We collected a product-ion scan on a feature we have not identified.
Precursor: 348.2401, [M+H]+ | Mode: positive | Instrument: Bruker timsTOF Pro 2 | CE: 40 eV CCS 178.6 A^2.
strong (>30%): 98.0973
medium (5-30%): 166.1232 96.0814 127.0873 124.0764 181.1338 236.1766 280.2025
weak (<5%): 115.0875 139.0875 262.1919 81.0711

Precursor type [M+H]+; M(neutral) = 348.2401 - 1.0073 = 347.2328 Da.
With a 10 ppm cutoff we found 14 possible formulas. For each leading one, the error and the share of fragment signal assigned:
C15H30FN5O3 -1.3 ppm, 95%
C18H29N5O2 +2.0 ppm, 100%
C16H34N3O3P -2.8 ppm, 95%
C15H33N5O2S -7.7 ppm, 91%
Formula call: C18H29N5O2 | +2.0 ppm | RDBE 7
The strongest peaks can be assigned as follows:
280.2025 C15H26N3O2+, loss of C3H4N2
236.1766 C13H22N3O+, loss of C5H8N2O
181.1338 C10H17N2O+, loss of C8H13N3O
166.1232 C10H16NO+, loss of C8H14N4O
127.0873 C6H11N2O+, loss of C12H19N3O
124.0764 C7H10NO+, loss of C11H20N4O
115.0875 C5H11N2O+, loss of C13H19N3O
98.0973 C6H12N+, loss of C12H18N4O2
96.0814 C6H10N+, loss of C12H20N4O2
Here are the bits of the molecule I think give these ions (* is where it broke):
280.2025 *C(C)CC(=O)N1CCC(NC2CCCNC2=O)C(C)C1
236.1766 *C1CCN(C(=O)CC(C)n2ccnc2)CC1C
166.1232 *C(C)CC(=O)N1CCC(*)C(C)C1
127.0873 *C(*)NC1CCCNC1=O
Correct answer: CC1CN(C(=O)CC(C)n2ccnc2)CCC1NC1CCCNC1=O with formula C18H29N5O2
